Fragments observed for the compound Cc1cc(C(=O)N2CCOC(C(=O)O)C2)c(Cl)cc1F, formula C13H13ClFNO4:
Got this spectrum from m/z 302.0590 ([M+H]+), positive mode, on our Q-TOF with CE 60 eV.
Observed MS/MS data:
- 30-100%: 107.030 [C7H4F+] 108.037 [C7H5F+] 143.006 [C7H5ClF+]
- 5-30%: 83.029 116.990 171.002 [C8H5ClFO+]
- 0-5%: 123.000 [C7H4Cl+]
